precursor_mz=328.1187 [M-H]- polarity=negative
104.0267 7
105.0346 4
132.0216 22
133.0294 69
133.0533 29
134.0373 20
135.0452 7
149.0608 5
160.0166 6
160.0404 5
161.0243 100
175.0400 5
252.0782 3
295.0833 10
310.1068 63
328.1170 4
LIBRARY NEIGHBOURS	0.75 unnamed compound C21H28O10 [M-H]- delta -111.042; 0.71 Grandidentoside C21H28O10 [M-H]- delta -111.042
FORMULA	C18H19NO5
FRAGMENTS	161.0243 C9H5O3-; 133.0533 C8H7NO-; 133.0294 C8H5O2-
NAME	N-trans-Feruloyloctopamine
SMILES	COc1cc(C=CC(=O)NCC(O)c2ccc(O)cc2)ccc1O
REPORTED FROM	Solanum melongena, Caroxylon tetrandrum, Solanum tuberosum, Antidesma pentandrum and others
INSTRUMENT	Orbitrap ID-X, MSn scans merged into one pseudo-MS2
COLLISION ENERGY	NCE 20/30/40/60 merged
